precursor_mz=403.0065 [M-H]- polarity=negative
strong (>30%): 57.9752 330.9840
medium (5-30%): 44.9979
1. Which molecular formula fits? C17H12N2O6S2
2. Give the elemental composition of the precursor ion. C17H11N2O6S2-
3. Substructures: carboxylic acid; lactam; nitro; thioether; benzene ring; furan
4. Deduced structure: O=C(O)CCN1C(=O)C(=Cc2ccc(-c3ccc([N+](=O)[O-])cc3)o2)SC1=S
5. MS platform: Orbitrap ID-X
6. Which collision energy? merged NCE 15/20/60
